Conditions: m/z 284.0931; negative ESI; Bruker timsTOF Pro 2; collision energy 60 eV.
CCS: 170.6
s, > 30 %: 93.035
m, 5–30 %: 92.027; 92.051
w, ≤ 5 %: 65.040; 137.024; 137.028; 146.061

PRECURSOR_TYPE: [M-H]-
Suggest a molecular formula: C16H15NO4
Compound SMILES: CC(OC(=O)c1cccc(O)c1)C(=O)Nc1ccccc1
What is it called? 1-(phenylcarbamoyl)ethyl 3-hydroxybenzoate
